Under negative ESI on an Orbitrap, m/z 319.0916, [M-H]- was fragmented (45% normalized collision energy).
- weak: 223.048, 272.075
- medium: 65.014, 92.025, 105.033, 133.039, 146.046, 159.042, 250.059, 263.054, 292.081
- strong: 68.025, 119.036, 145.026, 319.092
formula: C14H11F3N6
groups: benzene ring; pyrimidine; trifluoromethyl
name: 6-(1H-1,2,4-triazol-1-yl)-N-{[3-(trifluoromethyl)phenyl]methyl}pyrimidin-4-amine
smiles: n1cnn(-c2cc(NCc3cccc(C(F)(F)F)c3)ncn2)c1
